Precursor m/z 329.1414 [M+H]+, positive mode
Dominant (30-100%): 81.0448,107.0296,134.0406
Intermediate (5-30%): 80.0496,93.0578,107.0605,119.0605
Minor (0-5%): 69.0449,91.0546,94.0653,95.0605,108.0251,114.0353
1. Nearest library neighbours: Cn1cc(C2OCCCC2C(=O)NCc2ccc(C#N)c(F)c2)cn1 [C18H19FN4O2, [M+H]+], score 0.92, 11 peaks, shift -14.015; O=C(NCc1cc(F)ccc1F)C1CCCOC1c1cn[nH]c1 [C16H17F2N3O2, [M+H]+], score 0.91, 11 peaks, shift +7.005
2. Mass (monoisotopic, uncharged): 328.1336
3. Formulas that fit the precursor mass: C17H17FN4O2 (+1.7 ppm), C9H24N6O3S2 (-3.1 ppm), C15H27Cl2FO2 (-9.4 ppm); 51 CHNOPSFCl formulas within 10 ppm
4. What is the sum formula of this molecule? C17H17FN4O2
5. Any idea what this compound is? (2R,3R)-N-[(4-cyano-3-fluorophenyl)methyl]-2-(1H-pyrazol-4-yl)oxane-3-carboxamide
6. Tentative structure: N#Cc1ccc(CNC(=O)C2CCCOC2c2cn[nH]c2)cc1F
7. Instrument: Bruker timsTOF Pro 2
8. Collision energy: 60 eV
9. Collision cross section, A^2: 171.4
